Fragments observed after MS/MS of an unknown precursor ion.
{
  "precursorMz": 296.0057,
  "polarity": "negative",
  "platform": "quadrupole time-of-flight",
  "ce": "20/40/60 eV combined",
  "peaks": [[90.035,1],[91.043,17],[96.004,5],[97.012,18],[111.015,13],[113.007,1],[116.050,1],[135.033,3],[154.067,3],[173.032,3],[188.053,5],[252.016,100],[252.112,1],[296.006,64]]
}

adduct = [M-H]-
neutral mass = 297.0129
precursor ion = C12H10NO4S2-
fragments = 252.016 C11H10NO2S2-, 97.012 C5H5S-, 91.043 C6H5N-
neutral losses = CO2 (carbon dioxide) to 252.016
formula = C12H11NO4S2
rdbe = 8
groups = carboxylic acid; aniline nitrogen; sulfonamide; benzene ring; thiophene
smiles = O=S(=O)(Nc1ccccc1C(=O)O)c1ccc(C)s1
name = 2-(5-methylthiophene-2-sulfonamido)benzoic acid
